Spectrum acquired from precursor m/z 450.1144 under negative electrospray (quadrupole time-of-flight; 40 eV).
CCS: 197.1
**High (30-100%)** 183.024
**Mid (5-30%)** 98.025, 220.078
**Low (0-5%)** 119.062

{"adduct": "[M+HCOO]-", "candidate_formulas": "C19H20FN3O4S (+0.8 ppm), C18H22ClF2NO5 (+1.8 ppm), C17H22F2NO6P (+2.3 ppm), C9H21ClF5N7OS (+6.2 ppm); 166 CHNOPSFCl formulas within 10 ppm", "formula": "C19H20FN3O4S", "smiles": "NS(=O)(=O)c1cccc(N2CC(C(=O)NCCc3ccc(F)cc3)CC2=O)c1"}
